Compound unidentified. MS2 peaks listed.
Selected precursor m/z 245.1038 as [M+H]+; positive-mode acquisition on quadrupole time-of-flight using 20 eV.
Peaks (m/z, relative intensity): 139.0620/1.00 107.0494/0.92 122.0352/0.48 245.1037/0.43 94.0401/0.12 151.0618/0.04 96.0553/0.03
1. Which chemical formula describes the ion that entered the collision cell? C12H13N4O2+
2. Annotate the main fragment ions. 151.0618 C6H7N4O+; 139.0620 C5H7N4O+; 122.0352 C5H4N3O+; 107.0494 C7H7O+; 94.0401 C4H4N3+
3. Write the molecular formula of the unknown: C12H12N4O2
4. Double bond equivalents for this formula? 9
5. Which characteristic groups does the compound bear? amide, phenol, aniline nitrogen, benzene ring
6. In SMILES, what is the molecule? Nc1nccnc1C(=O)NCc1ccc(O)cc1
